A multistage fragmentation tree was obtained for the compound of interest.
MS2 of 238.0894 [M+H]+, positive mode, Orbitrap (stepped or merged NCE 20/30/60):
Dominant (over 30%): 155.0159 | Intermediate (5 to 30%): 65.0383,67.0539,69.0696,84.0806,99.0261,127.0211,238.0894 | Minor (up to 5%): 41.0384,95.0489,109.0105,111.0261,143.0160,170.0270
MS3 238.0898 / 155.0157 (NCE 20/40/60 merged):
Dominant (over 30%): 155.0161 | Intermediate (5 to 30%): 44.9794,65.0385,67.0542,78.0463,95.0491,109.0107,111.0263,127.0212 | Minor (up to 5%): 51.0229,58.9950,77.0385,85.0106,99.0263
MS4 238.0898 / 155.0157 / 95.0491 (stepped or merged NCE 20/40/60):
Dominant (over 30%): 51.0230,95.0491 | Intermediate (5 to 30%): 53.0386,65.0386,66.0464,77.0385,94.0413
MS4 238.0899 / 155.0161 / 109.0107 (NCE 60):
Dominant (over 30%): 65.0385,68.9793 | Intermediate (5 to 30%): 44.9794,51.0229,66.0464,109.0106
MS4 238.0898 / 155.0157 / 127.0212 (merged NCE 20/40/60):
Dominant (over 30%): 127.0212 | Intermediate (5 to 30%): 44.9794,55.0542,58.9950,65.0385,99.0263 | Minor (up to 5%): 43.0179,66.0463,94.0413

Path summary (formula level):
C12H16NO2S+, minus C5H9N gives C7H7O2S+, minus COS gives C6H7O+
C12H16NO2S+, minus C5H9N gives C7H7O2S+, minus CH2O2 gives C6H5S+
C12H16NO2S+, minus C5H9N gives C7H7O2S+, minus CO gives C6H7OS+
Which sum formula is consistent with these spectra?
C12H15NO2S
Molecular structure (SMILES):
O=C(O)c1cc2c(s1)CN(C1CCCC1)C2
